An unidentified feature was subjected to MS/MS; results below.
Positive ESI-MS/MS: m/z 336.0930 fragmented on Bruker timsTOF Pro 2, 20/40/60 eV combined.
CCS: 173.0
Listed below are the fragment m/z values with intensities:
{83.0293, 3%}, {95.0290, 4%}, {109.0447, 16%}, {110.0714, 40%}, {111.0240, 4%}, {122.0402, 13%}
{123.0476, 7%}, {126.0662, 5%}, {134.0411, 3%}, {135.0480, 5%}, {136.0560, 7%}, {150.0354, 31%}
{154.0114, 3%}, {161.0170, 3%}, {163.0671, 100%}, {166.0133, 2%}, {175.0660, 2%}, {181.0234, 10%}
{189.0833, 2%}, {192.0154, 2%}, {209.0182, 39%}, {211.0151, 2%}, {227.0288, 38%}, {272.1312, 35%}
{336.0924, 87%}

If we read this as [M+H]+, the neutral should be 336.0930 - 1.0073 = 335.0857 Da.
formula_candidates=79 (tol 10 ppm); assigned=C14H14FN5O2S; error=+1.5 ppm; rdbe=10
With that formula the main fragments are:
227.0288 C9H8FN2O2S+, loss of C5H7N3
209.0182 C9H6FN2OS+, loss of C5H9N3O
181.0234 C8H6FN2S+, loss of C6H9N3O2
163.0671 C9H8FN2+, loss of C5H7N3O2S
161.0170 C8H5N2S+, loss of C6H10FN3O2
110.0714 C5H8N3+, loss of C9H7FN2O2S
109.0447 C7H6F+, loss of C7H9N5O2S; fluorobenzyl
95.0290 C6H4F+, loss of C8H11N5O2S
The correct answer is 5-ethyl-3-({[1-(3-fluorophenyl)-1H-imidazol-2-yl]sulfonyl}methyl)-1H-1,2,4-triazole, C14H14FN5O2S, SMILES CCc1nc(CS(=O)(=O)c2nccn2-c2cccc(F)c2)n[nH]1.
